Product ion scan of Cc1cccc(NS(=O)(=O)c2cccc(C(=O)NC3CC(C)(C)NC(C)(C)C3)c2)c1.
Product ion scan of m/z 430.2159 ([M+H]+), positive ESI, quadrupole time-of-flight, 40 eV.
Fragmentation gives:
81.071 : 4 C6H9+ / 123.117 : 16 C9H15+ / 274.054 : 100 C14H12NO3S+ / 357.128 : 14 C19H21N2O3S+
Collision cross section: 204.2
